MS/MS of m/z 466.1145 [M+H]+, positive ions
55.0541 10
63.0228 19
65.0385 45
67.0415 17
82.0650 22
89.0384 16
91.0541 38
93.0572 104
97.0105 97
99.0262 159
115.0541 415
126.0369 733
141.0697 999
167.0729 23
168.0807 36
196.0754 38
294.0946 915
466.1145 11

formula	C25H23NO4S2
precursor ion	C25H24NO4S2+
diagnostic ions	91.0541 = benzyl/tropylium
smiles	COc1ccc(S(=O)(=O)C(CNC(=O)Cc2cccc3ccccc23)c2cccs2)cc1
instrument	Orbitrap ID-X, MSn scans merged into one pseudo-MS2
collision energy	NCE 15/20/40/60 merged
